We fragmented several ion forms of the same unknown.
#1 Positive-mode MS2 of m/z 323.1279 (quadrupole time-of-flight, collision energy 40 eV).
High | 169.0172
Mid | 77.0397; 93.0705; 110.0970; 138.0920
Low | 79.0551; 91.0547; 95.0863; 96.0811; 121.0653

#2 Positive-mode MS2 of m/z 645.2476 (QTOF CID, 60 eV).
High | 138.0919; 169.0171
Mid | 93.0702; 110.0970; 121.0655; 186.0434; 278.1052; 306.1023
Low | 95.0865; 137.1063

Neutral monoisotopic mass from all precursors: 322.1206 from 323.1279 as [M+H]+; 322.1202 from 645.2476 as [2M+H]+.
- What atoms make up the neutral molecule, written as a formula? C15H19ClN4O2
- Assign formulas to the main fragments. from the [2M+H]+ precursor, 186.0434 C7H9ClN3O+, 169.0171 C7H6ClN2O+, 138.0919 C8H12NO+, 121.0655 C8H9O+, 110.0970 C7H12N+
- Elucidated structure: O=C1CCC(NC(=O)c2[nH]nc(C3CC3)c2Cl)C(C2CC2)N1
